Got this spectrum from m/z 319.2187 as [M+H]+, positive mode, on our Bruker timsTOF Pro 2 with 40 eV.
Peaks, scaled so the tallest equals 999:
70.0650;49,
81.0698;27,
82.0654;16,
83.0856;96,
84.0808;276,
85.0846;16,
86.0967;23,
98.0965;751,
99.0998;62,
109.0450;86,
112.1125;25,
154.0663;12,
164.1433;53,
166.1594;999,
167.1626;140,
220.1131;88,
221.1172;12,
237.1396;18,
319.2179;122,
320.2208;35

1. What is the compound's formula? C19H27FN2O
2. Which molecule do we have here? N-[1-(cyclopentylmethyl)piperidin-4-yl]-2-(3-fluorophenyl)acetamide
3. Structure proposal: O=C(Cc1cccc(F)c1)NC1CCN(CC2CCCC2)CC1
